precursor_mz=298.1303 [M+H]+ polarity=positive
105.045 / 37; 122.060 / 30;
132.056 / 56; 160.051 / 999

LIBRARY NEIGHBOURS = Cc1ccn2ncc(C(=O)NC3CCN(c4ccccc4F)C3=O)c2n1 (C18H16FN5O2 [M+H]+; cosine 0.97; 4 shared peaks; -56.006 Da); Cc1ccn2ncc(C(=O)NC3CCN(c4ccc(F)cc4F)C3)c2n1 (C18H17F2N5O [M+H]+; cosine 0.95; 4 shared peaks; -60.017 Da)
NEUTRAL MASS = 297.1226
FORMULA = C15H15N5O2
FRAGMENTS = 160.051 C8H6N3O+; 132.056 C7H6N3+; 122.060 C7H8NO+; 105.045 C6H5N2+
SMILES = COc1ccnc(CNC(=O)c2cnn3ccc(C)nc23)c1
INSTRUMENT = Bruker timsTOF Pro 2
COLLISION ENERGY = 40 eV
CCS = 170.5
